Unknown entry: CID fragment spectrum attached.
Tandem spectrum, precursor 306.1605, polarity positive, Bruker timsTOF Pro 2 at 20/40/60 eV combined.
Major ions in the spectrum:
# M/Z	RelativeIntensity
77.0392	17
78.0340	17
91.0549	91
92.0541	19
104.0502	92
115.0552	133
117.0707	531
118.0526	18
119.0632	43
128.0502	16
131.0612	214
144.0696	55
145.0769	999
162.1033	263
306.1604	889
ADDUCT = [M+H]+
NEUTRAL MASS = 305.1528
PRECURSOR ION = C19H20N3O+
FRAGMENTS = 162.1033 C9H12N3+, 145.0769 C9H9N2+, 117.0707 C9H9+
DIAGNOSTIC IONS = 91.0549 = benzyl/tropylium
FORMULA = C19H19N3O
RDBE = 12
GROUPS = amide, benzene ring, pyridine
SMILES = O=C(NCCc1c[nH]c2ncccc12)C1CCc2ccccc21
